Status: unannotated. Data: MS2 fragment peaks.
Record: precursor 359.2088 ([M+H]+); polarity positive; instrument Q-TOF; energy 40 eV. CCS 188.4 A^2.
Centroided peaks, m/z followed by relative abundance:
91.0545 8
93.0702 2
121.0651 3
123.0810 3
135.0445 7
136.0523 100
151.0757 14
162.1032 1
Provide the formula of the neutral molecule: C19H26N4O3. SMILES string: COc1cccc(CN2CC(C(N)=O)C(c3cnn(C)c3C)C2)c1OC. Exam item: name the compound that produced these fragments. (3R,4S)-1-[(2,3-dimethoxyphenyl)methyl]-4-(1,5-dimethyl-1H-pyrazol-4-yl)pyrrolidine-3-carboxamide.
